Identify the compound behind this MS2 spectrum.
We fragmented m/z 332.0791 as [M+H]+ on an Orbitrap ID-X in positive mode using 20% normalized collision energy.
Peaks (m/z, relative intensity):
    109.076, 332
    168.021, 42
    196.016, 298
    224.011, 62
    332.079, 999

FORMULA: C16H14ClN3O3
SMILES: Cc1ccncc1NC(=O)CN1C(=O)COc2ccc(Cl)cc21
